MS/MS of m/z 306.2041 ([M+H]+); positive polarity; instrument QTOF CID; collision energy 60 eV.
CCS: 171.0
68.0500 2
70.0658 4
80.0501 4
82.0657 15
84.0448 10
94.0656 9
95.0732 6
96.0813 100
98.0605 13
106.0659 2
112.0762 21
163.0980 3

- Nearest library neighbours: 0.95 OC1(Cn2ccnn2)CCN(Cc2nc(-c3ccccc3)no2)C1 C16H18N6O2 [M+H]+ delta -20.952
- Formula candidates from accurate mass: C14H23N7O (+1.4 ppm), C12H28N5O2P (-4.1 ppm), C13H28ClN5O (-4.6 ppm); 13 CHNOPSFCl formulas within 10 ppm
- Empirical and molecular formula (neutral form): C14H23N7O
- Which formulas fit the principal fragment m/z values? 112.0762 C6H10NO+; 96.0813 C6H10N+; 82.0657 C5H8N+
- SMILES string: CC(C)Cn1ncnc1CN1CCC(O)(Cn2ccnn2)C1
